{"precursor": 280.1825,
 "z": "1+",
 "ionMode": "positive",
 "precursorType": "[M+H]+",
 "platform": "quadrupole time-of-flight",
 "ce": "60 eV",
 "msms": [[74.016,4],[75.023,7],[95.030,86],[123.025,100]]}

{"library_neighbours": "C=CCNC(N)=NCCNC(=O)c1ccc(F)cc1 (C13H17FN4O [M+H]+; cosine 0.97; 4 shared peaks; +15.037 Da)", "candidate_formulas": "C15H22FN3O (+1.9 ppm), C13H27FNO2P (-4.0 ppm), C14H27ClFNO (-4.6 ppm); 9 CHNOPSFCl formulas within 10 ppm", "formula": "C15H22FN3O", "groups": "amide; tertiary amine; benzene ring; piperazine; aryl fluoride", "smiles": "CN1CCN(CCCNC(=O)c2cccc(F)c2)CC1"}
